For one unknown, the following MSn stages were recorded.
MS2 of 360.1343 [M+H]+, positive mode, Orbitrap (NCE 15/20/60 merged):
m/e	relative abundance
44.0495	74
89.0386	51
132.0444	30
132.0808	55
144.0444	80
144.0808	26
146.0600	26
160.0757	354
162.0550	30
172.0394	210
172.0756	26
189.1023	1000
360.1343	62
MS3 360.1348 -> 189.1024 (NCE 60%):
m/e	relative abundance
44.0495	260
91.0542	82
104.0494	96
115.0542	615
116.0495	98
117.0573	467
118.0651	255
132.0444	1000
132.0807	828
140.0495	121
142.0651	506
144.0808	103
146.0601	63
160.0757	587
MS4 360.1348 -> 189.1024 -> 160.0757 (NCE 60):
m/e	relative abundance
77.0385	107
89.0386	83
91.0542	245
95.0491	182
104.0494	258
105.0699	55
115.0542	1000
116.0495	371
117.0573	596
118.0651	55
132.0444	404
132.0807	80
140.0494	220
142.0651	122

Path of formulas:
C21H18N3O3+ -(C10H5NO2)-> C11H13N2O+ -(CH3N)-> C10H10NO+
What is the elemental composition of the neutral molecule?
C21H17N3O3
Predicted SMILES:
O=C(c1c[nH]c(=O)c2ccccc12)N1CCC2(C1)C(=O)Nc1ccccc12
